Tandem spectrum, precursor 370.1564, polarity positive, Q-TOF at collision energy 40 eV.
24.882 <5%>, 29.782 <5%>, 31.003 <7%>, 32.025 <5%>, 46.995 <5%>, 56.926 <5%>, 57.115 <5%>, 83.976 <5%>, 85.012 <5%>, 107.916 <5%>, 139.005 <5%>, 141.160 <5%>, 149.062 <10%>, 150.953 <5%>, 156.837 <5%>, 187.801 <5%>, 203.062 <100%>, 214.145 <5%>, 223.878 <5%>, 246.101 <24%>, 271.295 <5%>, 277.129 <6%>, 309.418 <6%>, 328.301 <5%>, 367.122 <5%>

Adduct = [M+H]+
Formula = C20H20FN3O3
Smiles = Cc1ccc(C2COCCN2C(=O)c2cnn(-c3ccccc3F)c2C)o1
Name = 4-[1-(2-fluorophenyl)-5-methyl-1H-pyrazole-4-carbonyl]-3-(5-methylfuran-2-yl)morpholine
